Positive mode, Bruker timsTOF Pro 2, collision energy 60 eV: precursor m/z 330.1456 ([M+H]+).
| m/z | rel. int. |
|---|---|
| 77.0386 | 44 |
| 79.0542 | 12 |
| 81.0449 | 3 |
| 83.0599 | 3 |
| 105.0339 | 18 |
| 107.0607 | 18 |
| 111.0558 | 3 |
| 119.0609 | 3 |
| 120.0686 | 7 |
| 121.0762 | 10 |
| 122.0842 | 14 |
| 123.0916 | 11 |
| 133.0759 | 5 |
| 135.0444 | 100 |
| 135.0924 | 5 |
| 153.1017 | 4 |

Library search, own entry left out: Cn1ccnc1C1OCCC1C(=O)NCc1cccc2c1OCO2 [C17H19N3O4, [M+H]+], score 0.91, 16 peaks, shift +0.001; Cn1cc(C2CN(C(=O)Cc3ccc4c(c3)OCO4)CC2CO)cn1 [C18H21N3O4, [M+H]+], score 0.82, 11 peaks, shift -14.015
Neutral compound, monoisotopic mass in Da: 329.1376
What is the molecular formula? C17H19N3O4
Identify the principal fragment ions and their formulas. 135.0444 C8H7O2+, 105.0339 C7H5O+, 77.0386 C6H5+
Identify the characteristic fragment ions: 135.0444 = methylenedioxybenzyl or methoxybenzoyl, 77.0386 = phenyl
Rings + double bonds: 10
Structure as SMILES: Cn1ccnc1C1OCCC1C(=O)NCc1ccc2c(c1)OCO2
Identify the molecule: (2R,3R)-N-[(1,3-dioxaindan-5-yl)methyl]-2-(1-methyl-1H-imidazol-2-yl)oxolane-3-carboxamide
